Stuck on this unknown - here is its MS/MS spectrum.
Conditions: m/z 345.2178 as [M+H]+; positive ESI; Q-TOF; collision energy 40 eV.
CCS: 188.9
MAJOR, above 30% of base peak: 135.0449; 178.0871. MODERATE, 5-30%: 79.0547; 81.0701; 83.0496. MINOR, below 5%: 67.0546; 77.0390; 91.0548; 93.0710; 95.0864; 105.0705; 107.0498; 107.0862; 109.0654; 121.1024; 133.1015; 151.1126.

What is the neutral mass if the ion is [M+H]+? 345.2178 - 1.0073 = 344.2105 Da.
Filtering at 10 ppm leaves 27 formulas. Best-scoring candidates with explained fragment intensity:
C20H28N2O3 +1.5 ppm, 98%
C14H29N6O2P +4.5 ppm, 99%
C13H25FN8O2 +6.0 ppm, 98%
C15H26F2N6O -9.0 ppm, 22%
Result: C20H28N2O3 (+1.5 ppm, RDBE 8). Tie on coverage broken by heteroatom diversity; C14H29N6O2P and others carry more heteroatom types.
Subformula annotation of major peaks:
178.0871 C10H12NO2+, loss of C10H17NO
135.0449 C8H7O2+, loss of C12H22N2O; methylenedioxybenzyl or methoxybenzoyl
83.0496 C5H7O+, loss of C15H22N2O2
81.0701 C6H9+, loss of C14H20N2O3
79.0547 C6H7+, loss of C14H22N2O3
Pieces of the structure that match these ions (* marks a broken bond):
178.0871 *CCNC(=O)c1ccc(OC)cc1
135.0449 *C(=O)c1ccc(OC)cc1
79.0547 *c1ccc(*)cc1
Everything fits COc1ccc(C(=O)NCCNC2C3CCOC3C23CCCC3)cc1, a C20H28N2O3 molecule.
